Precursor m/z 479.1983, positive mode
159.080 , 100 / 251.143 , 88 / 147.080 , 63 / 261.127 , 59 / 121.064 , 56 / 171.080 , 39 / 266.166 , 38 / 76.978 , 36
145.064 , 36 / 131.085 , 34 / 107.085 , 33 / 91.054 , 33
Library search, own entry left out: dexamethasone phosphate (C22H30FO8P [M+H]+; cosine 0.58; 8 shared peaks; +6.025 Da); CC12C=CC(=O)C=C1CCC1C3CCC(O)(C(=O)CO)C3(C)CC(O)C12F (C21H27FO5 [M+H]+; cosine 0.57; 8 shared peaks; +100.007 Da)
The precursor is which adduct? [M+H]+
Molecular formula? C26H32ClFO5
Molecular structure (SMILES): CCCC(=O)OC1(C(=O)CCl)C(C)CC2C3CCC4=CC(=O)C=CC4(C)C3(F)C(=O)CC21C
Which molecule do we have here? clobetasone butyrate
Which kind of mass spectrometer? Orbitrap ID-X
Which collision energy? NCE 60%
